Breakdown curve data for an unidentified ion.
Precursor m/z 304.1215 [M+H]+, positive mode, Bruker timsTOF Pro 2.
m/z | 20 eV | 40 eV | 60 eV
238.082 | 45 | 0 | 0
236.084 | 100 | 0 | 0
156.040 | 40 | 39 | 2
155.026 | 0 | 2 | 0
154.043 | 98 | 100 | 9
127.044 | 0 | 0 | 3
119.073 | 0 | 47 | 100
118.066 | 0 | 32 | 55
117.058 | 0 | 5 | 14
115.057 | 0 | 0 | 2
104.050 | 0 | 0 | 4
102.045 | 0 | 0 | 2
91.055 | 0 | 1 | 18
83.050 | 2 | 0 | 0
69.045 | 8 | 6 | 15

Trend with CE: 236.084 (C13H15ClNO+) dominant early, 119.073 (C8H9N+) dominant late.
1. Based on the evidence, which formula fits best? C16H18ClN3O
2. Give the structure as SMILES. C=CCCC(=O)NCC(c1ccc(Cl)cc1)n1ccnc1
